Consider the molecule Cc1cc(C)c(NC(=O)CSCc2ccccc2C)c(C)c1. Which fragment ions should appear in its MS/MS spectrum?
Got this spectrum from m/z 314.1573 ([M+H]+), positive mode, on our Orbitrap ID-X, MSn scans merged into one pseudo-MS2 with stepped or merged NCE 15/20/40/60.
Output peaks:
Strong, 30-100%: 105.070
Medium, 5-30%: 51.023 / 77.038 / 79.054 / 95.049 / 103.054 / 136.112 / 314.157
